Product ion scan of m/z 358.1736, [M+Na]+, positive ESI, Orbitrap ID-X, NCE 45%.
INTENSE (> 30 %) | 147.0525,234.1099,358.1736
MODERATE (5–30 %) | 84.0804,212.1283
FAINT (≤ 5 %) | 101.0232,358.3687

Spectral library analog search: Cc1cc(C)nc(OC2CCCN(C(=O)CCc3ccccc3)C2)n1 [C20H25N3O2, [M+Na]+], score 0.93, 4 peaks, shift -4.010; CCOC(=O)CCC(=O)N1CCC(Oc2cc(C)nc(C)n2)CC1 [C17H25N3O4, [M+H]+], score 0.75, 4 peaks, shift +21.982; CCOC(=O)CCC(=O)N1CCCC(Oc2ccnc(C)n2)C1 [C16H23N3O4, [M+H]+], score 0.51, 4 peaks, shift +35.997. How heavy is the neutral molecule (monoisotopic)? 335.1845. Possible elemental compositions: C17H25N3O4 (-0.4 ppm), C12H26ClN7O2 (+2.2 ppm), C10H25N9O2S (-2.4 ppm), C12H25F4N3O3 (+3.5 ppm); 14 CHNOPSFCl formulas within 5 ppm. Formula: C17H25N3O4. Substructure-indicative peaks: 84.0804 = tetrahydropyridinium (piperidine type). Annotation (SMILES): CCOC(=O)CCC(=O)N1CCCC(Oc2nc(C)cc(C)n2)C1.
